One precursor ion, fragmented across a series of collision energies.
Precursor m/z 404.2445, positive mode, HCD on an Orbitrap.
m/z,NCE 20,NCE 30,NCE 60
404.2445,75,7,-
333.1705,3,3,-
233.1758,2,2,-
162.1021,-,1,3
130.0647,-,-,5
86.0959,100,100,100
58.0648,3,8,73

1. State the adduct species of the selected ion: [M+H]+
2. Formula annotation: C24H29N5O
3. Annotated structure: c1cccc2[nH]cc(CCC(=O)Nc3ccc4c(c3)nc(C)n4CCCN(C)C)c12
